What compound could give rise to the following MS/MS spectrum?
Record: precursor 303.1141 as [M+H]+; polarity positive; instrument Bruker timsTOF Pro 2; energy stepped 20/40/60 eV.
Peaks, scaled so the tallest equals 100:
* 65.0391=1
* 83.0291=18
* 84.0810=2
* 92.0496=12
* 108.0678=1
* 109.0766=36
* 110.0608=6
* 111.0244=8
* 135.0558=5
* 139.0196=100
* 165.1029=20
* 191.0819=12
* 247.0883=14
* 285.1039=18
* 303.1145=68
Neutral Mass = 302.1067
Precursor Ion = C16H16FN2O3+
Fragments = 285.1039 C16H14FN2O2+; 139.0196 C7H4FO2+; 109.0766 C6H9N2+
Neutral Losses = H2O (water) to 285.1039
Formula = C16H15FN2O3
Rdbe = 10
Groups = amide; phenol; benzene ring; aryl fluoride
Smiles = C(=O)(CC)Nc1cccc(NC(=O)c2ccc(O)cc2F)c1
Name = 2-fluoro-4-hydroxy-N-(3-propanamidophenyl)benzamide
